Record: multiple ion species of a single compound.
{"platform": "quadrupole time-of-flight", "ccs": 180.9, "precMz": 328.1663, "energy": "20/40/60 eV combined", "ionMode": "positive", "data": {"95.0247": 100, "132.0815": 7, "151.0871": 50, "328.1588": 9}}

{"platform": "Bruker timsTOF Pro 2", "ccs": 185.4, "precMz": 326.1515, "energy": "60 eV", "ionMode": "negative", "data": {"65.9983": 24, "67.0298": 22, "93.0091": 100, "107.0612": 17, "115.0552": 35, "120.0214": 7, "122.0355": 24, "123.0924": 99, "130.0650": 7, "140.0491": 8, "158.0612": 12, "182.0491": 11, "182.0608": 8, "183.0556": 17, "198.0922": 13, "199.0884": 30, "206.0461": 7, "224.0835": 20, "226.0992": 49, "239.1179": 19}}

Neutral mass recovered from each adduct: 327.1590 from 328.1663 as [M+H]+, 327.1588 from 326.1515 as [M-H]-.
{"formula": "C18H21N3O3", "fragments": "from the [M+H]+ precursor, 151.0871 C8H11N2O+; 132.0815 C9H10N+; 95.0247 C4H3N2O+", "smiles": "CC(C)(C)n1cc(C(=O)N2Cc3ccccc3CC2C(=O)O)cn1"}
